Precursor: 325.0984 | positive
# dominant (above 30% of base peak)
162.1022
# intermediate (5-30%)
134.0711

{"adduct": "[M+Na]+", "candidate_formulas": "C8H20ClFN6OS (0.0 ppm), C16H18N2O2S (+0.9 ppm), C11H19ClN6S (+3.8 ppm); 22 CHNOPSFCl formulas within 5 ppm", "formula": "C16H18N2O2S", "smiles": "CCc1ccc(C(C)=NNC(=O)C(O)c2ccccc2)s1", "instrument": "Orbitrap ID-X", "collision_energy": "NCE 60"}
